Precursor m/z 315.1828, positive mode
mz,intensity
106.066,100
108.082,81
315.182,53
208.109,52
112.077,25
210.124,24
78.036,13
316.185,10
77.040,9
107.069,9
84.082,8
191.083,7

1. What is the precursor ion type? [M+H]+
2. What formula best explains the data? C17H22N4O2
3. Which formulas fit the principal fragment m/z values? 208.109 C10H14N3O2+; 108.082 C7H10N+; 106.066 C7H8N+
4. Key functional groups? amide; tertiary amine; pyridine; piperidine
5. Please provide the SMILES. Cc1cc(NC(=O)C2CCN(C(C)c3cccnc3)CC2)no1
6. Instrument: Bruker timsTOF Pro 2
7. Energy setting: 20/40/60 eV combined
8. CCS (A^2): 177.7
